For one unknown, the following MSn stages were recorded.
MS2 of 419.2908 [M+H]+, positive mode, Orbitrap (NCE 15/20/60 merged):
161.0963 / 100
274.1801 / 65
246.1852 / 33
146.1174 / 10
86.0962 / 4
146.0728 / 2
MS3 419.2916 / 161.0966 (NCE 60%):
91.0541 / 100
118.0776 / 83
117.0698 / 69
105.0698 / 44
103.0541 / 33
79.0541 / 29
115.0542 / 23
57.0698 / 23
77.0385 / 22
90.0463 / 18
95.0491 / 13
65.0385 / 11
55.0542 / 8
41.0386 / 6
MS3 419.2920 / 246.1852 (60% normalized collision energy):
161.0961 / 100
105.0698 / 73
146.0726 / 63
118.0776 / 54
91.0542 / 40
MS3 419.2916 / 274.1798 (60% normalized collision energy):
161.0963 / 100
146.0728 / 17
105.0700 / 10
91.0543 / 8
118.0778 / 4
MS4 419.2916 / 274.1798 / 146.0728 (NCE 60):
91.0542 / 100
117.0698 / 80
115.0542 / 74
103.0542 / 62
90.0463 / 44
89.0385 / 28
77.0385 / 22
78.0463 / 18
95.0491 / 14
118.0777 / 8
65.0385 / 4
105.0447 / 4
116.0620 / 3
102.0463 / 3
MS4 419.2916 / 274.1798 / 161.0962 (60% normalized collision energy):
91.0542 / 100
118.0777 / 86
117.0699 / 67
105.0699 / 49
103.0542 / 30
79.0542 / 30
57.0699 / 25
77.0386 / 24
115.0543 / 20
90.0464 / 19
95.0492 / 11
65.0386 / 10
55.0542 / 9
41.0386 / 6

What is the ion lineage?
C24H39N2O4+, minus C13H26N2O3 gives C11H13O+
C24H39N2O4+, minus C8H15NO3 gives C16H24NO+
C24H39N2O4+, minus C7H15NO2 gives C17H24NO2+, minus C7H14NO gives C10H10O+
C24H39N2O4+, minus C7H15NO2 gives C17H24NO2+, minus C6H11NO gives C11H13O+
{"formula": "C24H38N2O4", "smiles": "COC(=O)C(CC(C)C)NC(=O)C(CC(C)C)NC(=O)c1ccc(C(C)(C)C)cc1"}
